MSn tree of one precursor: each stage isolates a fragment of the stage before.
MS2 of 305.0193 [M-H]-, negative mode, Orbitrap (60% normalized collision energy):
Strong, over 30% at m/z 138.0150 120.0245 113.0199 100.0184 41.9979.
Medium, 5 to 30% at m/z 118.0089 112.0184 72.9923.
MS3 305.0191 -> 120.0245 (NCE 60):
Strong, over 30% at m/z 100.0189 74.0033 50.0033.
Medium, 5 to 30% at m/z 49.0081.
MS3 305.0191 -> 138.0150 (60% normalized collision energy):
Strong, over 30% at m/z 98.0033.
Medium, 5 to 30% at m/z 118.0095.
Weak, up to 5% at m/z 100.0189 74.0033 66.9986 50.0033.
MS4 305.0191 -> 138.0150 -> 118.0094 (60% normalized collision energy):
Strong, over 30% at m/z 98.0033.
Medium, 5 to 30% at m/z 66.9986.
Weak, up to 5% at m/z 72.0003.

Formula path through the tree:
C14H7F2N2O2S- -(C7H4FNO2S)-> C7H3FN-
{"formula": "C14H8F2N2O2S", "smiles": "c1cc(C(=O)Nc2cc(-c3ccsc3)no2)cc(F)c1F"}
